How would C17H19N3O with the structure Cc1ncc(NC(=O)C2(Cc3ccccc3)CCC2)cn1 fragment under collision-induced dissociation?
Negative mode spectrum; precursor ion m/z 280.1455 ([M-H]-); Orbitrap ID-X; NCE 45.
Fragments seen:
41.9981 26 CNO-
55.0185 4
81.0454 7 C4H5N2-
108.0563 100 C5H6N3-
134.0356 3 C6H4N3O-
161.0592 3 C8H7N3O-
174.0669 6 C9H8N3O-
207.0924 3
237.0905 3 C14H11N3O-
252.1139 39 C15H14N3O-
280.1454 5 C17H18N3O-
